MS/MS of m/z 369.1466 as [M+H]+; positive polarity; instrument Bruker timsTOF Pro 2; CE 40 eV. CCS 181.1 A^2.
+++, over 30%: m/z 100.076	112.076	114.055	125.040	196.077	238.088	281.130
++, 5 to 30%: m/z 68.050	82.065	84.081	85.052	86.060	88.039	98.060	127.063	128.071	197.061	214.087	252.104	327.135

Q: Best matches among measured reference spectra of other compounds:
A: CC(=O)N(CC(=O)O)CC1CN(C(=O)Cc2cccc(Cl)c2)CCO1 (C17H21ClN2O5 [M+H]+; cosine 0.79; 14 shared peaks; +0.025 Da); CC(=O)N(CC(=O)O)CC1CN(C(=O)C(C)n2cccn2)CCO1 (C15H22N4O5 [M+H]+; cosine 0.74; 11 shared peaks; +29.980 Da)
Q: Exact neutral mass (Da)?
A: 368.1384
Q: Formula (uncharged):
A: C17H21FN2O6
Q: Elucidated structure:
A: CC(=O)N(CC(=O)O)CC1CN(C(=O)COc2ccccc2F)CCO1
